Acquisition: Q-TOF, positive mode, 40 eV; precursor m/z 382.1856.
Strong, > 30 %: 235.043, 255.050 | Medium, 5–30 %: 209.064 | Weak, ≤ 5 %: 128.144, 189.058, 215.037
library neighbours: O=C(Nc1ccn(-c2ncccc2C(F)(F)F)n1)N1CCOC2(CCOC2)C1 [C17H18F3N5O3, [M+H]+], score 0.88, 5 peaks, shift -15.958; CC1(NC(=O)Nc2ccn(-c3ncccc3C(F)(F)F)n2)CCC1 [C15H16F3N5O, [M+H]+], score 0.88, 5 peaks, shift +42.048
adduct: [M+H]+
candidate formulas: C18H22F3N5O (+1.8 ppm), C20H28FNO3S (+2.4 ppm), C18H30F3NS2 (+3.0 ppm), C15H28F5NO2S (+5.9 ppm), C15H26F3N5OS (-7.1 ppm); 61 CHNOPSFCl formulas within 10 ppm
formula: C18H22F3N5O
groups: urea; pyridine; pyrazole; trifluoromethyl
smiles: CC(C)C1N(C(=O)Nc2ccn(-c3ncccc3C(F)(F)F)n2)CC1(C)C
